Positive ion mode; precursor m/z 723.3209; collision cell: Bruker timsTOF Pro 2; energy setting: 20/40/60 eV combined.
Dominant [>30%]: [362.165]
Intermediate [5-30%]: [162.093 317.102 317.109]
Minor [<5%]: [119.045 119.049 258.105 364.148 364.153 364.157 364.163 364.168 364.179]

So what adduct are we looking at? [2M+H]+
Formula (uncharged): C17H23N5O2S
Output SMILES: CN(C)C(=O)c1cccc(CSc2nnc(N3CCOCC3)n2C)c1
